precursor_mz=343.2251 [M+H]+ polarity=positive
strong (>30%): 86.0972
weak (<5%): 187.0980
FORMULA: C18H26N6O
FRAGMENTS: 86.0972 C5H12N+
SMILES: CCN(CC)CC(=O)N1CCN(c2nc(N)c3ccccc3n2)CC1
INSTRUMENT: Bruker timsTOF Pro 2
COLLISION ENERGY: 40 eV
CCS: 182.0
